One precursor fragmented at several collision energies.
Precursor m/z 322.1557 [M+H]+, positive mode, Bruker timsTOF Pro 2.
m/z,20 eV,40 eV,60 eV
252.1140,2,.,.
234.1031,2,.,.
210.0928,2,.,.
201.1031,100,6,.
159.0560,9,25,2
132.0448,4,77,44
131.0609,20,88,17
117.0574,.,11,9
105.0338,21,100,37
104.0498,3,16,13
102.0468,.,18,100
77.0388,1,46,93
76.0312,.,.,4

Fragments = 201.1031 C12H13N2O+; 159.0560 C9H7N2O+; 132.0448 C8H6NO+; 131.0609 C8H7N2+; 117.0574 C8H7N+; 105.0338 C7H5O+; 104.0498 C7H6N+; 77.0388 C6H5+
Formula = C19H19N3O2
Smiles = c1ccc(C(NC(=O)c2ccccc2)c2noc(CCC)n2)cc1
